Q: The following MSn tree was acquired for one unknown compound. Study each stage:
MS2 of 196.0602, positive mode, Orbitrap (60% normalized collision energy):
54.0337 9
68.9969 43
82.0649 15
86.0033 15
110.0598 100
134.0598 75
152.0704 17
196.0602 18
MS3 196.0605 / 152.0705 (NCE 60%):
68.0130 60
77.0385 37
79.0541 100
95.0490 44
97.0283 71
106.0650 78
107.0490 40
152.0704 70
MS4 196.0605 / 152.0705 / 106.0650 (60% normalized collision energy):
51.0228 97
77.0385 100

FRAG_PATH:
C9H10NO4+, minus CO2 gives C8H10NO2+, minus CH2O2 gives C7H8N+
Adduct: [M+H]+
Formula: C9H9NO4
Smiles: O=C(O)c1c(O)cc(=O)n2c1CCC2
